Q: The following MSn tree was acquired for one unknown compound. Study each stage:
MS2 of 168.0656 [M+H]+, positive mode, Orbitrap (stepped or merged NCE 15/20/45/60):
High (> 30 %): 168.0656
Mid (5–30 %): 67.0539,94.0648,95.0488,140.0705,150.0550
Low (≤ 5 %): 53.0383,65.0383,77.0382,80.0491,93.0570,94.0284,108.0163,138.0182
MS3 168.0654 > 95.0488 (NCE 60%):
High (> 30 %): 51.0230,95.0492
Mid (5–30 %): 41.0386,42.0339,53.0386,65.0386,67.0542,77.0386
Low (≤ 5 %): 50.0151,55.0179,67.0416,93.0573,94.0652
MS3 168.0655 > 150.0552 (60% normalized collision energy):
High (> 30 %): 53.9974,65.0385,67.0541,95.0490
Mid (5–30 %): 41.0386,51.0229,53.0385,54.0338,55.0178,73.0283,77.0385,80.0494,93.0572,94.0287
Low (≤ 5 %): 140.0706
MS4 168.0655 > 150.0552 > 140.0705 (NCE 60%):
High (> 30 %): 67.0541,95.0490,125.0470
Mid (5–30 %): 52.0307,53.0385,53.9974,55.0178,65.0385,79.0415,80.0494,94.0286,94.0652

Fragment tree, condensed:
C8H10NO3+ -(H2O)-> C8H8NO2+
formula: C8H9NO3
smiles: [nH]1cc(CC)cc(C(=O)O)c1=O
